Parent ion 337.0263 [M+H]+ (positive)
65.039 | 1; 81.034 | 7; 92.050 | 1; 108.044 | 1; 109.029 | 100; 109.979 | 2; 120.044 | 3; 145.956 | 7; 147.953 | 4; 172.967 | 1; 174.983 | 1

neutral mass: 336.0181
formula: C14H10Cl2N4O2
fragments: 145.956 C5H2Cl2N+, 109.029 C6H5O2+, 81.034 C5H5O+
smiles: c1(NC(=O)c2occc2C)cnn(-c2ncc(Cl)cc2Cl)c1
instrument: Bruker timsTOF Pro 2
collision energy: 60 eV
ccs: 175.3
